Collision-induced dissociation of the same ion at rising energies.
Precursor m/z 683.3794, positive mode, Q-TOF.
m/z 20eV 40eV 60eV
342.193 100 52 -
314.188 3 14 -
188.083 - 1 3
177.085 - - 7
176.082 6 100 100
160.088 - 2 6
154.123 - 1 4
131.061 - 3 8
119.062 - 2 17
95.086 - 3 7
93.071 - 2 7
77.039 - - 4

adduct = [2M+H]+
formula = C18H23N5O2
smiles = C1C(CNC(=O)Cn2nnnc2-c2ccccc2)CCOC12CCC2
